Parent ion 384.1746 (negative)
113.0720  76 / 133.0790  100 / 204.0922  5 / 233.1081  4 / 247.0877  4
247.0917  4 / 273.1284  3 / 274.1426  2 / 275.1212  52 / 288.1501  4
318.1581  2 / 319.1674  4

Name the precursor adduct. [M+HCOO]-
Formulas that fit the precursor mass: C17H23F2N3O2 (+1.7 ppm), C15H28F2NO3P (-3.2 ppm), C10H20F3N9O (+6.2 ppm), C15H22F5N3 (+8.9 ppm), C12H21F4N7 (-9.0 ppm); 32 CHNOPSFCl formulas within 10 ppm
Best-fit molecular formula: C17H23F2N3O2
What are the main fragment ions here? 288.1501 C16H19FN3O-, 204.0922 C11H11FN3-, 133.0790 C5H10FN2O-, 113.0720 C5H9N2O-
Groups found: amide; urea; benzene ring; aryl fluoride
Predicted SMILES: CC(NC(=O)NCC1(c2ccc(F)cc2)CCC1)C(=O)NCCF
Instrument: Bruker timsTOF Pro 2
Collision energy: 40 eV
CCS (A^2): 189.2
